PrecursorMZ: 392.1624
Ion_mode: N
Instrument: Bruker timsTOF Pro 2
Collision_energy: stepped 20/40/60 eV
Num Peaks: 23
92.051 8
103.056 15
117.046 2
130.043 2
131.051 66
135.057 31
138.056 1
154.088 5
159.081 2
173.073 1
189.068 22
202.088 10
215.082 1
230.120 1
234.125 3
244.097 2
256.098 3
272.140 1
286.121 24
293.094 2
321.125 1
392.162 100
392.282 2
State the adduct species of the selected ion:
[M-H]-
Neutral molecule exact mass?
393.1689
Deduce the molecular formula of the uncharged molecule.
C22H23N3O4
Translate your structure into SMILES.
CCN(CCC(=O)Nc1ccc(C(N)=O)cc1)C(=O)C1=Cc2ccccc2OC1
